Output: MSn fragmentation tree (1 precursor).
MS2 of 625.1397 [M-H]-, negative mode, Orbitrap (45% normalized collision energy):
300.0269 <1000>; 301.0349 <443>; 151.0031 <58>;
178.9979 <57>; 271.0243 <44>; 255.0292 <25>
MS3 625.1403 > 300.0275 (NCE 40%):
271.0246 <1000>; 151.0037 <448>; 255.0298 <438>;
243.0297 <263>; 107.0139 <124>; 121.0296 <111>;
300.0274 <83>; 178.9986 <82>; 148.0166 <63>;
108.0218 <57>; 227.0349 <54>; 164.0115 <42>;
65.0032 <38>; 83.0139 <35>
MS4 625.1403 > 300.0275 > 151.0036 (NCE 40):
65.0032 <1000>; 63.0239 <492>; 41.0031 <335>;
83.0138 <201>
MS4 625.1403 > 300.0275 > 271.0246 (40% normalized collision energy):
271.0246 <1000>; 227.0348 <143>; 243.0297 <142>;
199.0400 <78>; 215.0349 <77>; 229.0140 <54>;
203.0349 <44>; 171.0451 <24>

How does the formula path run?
C27H29O17- -(C12H21O10)-> C15H8O7- -(CHO)-> C14H7O6-
Suggest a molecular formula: C27H30O17
Biosynthetic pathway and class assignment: Shikimates and Phenylpropanoids; Flavonoids; Flavonols
Molecular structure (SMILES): O=c1c(OC2OC(COC3OC(CO)C(O)C(O)C3O)C(O)C(O)C2O)c(-c2ccc(O)c(O)c2)oc2cc(O)cc(O)c12
What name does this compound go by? Quercetin 3-gentiobioside
Detected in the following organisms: Vicia faba, Vachellia tortilis, Arnica viscosa and others
